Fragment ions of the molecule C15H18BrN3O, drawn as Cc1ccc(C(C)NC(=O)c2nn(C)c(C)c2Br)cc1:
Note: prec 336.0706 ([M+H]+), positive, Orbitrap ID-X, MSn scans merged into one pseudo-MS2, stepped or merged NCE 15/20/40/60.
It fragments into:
msms <- data.frame(mz_array = c(56.0495, 91.0540, 117.0697, 119.0853, 131.9442, 200.9658, 217.9925),
  intensity_array = c(44, 14, 8, 53, 12, 100, 91),
  annotation = c("C3H6N+", "C7H7+", "C9H9+", "C9H11+", NA, "C6H6BrN2O+", "C6H9BrN3O+"))
